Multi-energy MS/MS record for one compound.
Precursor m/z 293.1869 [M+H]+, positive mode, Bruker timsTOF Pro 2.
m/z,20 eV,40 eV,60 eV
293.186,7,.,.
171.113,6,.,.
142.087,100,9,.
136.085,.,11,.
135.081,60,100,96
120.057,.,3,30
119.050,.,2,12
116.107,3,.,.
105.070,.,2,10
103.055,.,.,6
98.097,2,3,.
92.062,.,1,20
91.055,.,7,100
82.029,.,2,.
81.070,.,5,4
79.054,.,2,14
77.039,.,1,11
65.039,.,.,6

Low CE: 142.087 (C7H12NO2+) most intense. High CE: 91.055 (C7H7+) most intense.
{"fragments": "142.087 C7H12NO2+; 135.081 C9H11O+; 120.057 C8H8O+; 119.050 C8H7O+; 92.062 C7H8+; 91.055 C7H7+; 79.054 C6H7+; 77.039 C6H5+", "formula": "C16H24N2O3", "smiles": "COc1ccc(CNC(=O)N2CC(C)C(CO)C2)cc1C"}
